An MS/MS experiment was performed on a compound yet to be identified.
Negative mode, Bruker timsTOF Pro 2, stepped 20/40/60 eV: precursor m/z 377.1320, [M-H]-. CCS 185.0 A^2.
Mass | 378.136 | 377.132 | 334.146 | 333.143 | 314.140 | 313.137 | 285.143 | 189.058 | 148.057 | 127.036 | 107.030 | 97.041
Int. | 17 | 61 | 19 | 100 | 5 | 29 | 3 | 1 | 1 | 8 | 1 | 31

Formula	C19H20F2N2O4
Smiles	O=C(O)c1coc(CN2C3CCC2CC(O)(Cc2ccc(F)cc2F)C3)n1
